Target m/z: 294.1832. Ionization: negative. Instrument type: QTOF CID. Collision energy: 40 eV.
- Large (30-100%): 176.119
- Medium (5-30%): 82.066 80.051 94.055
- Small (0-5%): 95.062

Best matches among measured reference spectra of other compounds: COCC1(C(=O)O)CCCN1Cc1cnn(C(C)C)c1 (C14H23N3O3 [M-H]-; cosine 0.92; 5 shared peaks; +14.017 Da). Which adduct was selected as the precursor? [M-H]-. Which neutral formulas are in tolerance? C12H26FN3O4 (-0.9 ppm), C15H25N3O3 (+3.0 ppm), C13H22FN7 (-5.4 ppm), C15H25F4N (-6.2 ppm); 14 CHNOPSFCl formulas within 10 ppm. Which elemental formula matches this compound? C15H25N3O3. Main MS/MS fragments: 176.119 C10H14N3-; 82.066 C5H8N-; 80.051 C5H6N-. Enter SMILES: COCC1(C(=O)O)CCCN1Cc1cn(C(C)C)nc1C.
